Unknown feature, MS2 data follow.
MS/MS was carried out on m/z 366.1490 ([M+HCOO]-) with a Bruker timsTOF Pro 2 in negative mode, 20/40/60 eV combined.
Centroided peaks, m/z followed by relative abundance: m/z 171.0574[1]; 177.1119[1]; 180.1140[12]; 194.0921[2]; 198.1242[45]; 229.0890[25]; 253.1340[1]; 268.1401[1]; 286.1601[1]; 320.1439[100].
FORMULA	C16H23N3O2S
SMILES	NC(=O)CN1CCC(NC(=O)CSCc2ccccc2)CC1
NAME	2-(benzylsulfanyl)-N-[1-(carbamoylmethyl)piperidin-4-yl]acetamide
